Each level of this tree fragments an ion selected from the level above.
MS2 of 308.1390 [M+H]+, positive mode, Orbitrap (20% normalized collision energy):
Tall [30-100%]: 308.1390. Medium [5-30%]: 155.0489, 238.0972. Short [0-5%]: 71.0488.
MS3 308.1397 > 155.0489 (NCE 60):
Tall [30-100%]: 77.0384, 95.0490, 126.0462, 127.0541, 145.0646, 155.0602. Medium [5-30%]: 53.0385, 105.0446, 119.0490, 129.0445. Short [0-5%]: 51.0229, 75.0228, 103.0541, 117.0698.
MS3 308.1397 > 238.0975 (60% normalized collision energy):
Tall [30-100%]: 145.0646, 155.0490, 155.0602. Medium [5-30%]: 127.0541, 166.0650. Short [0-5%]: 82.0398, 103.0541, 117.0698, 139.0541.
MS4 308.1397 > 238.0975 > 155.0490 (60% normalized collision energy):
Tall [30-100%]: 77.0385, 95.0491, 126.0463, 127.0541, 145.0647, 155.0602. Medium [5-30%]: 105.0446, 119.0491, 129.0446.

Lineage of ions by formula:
C18H18N3O2+ -(C7H11N3O)-> C11H7O+
C18H18N3O2+ -(C4H6O)-> C14H12N3O+ -(C3H5N3)-> C11H7O+
1. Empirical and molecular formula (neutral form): C18H17N3O2
2. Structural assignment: O=C(Nc1cnn(C2CCOC2)c1)c1cccc2ccccc12
